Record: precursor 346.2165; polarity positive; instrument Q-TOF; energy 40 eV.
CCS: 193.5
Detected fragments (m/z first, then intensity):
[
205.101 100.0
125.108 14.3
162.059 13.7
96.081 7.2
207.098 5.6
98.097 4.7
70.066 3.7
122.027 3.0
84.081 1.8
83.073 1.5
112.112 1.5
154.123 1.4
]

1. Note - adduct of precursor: [M+H]+
2. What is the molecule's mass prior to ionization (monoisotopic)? 345.2086
3. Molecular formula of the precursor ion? C16H32N3O3S+
4. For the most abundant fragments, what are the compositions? 162.059 C6H12NO2S+; 125.108 C7H13N2+; 96.081 C6H10N+
5. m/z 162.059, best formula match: C6H12NO2S+
6. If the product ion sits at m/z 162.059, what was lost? C10H20N2O
7. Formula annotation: C16H31N3O3S
8. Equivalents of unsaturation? 3
9. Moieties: amide; tertiary amine; sulfonamide; piperidine
10. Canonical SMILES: CN(C1CCN(CCC(=O)NC2CCCCC2)CC1)S(C)(=O)=O
